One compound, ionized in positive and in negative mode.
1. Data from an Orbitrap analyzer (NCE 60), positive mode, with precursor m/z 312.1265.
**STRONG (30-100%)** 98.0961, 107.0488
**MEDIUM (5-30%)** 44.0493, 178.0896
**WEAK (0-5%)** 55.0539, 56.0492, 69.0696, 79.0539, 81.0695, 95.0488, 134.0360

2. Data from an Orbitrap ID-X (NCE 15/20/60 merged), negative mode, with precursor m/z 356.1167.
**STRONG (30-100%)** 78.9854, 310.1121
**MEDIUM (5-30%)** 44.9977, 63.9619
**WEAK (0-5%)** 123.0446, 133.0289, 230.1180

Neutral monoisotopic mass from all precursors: 311.1192 from 312.1265 as [M+H]+; 311.1185 from 356.1167 as [M+HCOO]-.
FORMULA	C15H21NO4S
FRAGMENTS	from the [M+HCOO]- precursor, 310.1121 C15H20NO4S-; 78.9854 CH3O2S-; 63.9619 O2S-
SMILES	CS(=O)(=O)C1CCCN(C(=O)Cc2ccc(O)cc2)CC1
